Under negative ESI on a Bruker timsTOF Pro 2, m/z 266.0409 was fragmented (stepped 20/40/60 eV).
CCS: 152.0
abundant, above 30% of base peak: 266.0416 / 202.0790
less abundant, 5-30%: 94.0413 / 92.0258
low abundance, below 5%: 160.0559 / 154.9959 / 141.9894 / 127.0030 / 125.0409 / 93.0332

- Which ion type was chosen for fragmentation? [M-H]-
- What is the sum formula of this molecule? C11H10FN3O2S
- What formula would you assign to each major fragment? 94.0413 C4H4N3-; 92.0258 C4H2N3-
- Deduced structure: Cc1c(F)cccc1S(=O)(=O)Nc1ncccn1
- Name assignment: 3-fluoro-2-methyl-N-(pyrimidin-2-yl)benzene-1-sulfonamide
